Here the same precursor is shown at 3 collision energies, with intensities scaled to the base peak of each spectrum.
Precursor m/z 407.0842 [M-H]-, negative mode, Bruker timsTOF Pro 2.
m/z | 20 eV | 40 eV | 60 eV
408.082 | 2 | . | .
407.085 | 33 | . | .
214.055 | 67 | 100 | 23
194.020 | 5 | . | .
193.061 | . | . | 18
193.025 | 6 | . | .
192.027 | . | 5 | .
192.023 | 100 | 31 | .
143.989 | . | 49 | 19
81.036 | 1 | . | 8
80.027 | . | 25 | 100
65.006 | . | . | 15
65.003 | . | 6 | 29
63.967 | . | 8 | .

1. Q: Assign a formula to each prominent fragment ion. 214.055 C9H12NO3S-, 192.023 C10H7ClNO-, 65.003 C4HO-
2. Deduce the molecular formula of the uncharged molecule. C19H21ClN2O4S
3. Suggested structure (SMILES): Cc1oc(C(=O)NC2CC2c2cccc(Cl)c2)cc1S(=O)(=O)N1CCCC1
